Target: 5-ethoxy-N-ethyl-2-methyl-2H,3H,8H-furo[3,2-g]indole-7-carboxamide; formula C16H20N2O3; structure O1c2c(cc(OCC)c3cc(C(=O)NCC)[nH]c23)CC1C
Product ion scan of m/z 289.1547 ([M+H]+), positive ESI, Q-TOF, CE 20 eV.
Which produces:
72.045 | 3 C3H6NO+ / 148.040 | 3 / 176.071 | 5 C10H10NO2+ / 177.079 | 4 C10H11NO2+ / 188.071 | 4 C11H10NO2+ / 189.079 | 72 C11H11NO2+ / 216.103 | 20 C13H14NO2+ / 217.109 | 10 C13H15NO2+
218.118 | 56 C13H16NO2+ / 244.097 | 100 C14H14NO3+ / 260.116 | 2 C14H16N2O3+ / 289.156 | 41 C16H21N2O3+
